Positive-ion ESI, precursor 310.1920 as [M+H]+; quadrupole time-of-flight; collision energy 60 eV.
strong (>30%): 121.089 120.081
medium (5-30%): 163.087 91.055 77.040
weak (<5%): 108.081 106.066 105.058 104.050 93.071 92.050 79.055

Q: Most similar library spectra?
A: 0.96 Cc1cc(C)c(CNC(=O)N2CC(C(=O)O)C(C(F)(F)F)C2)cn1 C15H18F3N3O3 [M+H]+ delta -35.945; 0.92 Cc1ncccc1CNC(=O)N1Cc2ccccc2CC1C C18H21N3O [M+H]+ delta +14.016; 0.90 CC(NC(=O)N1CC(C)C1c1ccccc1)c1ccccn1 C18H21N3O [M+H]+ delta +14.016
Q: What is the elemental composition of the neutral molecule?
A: C19H23N3O
Q: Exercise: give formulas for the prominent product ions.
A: 163.087 C9H11N2O+, 121.089 C8H11N+, 120.081 C8H10N+
Q: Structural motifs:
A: urea, benzene ring, pyridine
Q: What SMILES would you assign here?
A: Cc1cc(C)c(CNC(=O)N2CCc3ccccc3CC2)cn1
Q: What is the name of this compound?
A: N-[(4,6-dimethylpyridin-3-yl)methyl]-2,3,4,5-tetrahydro-1H-3-benzazepine-3-carboxamide
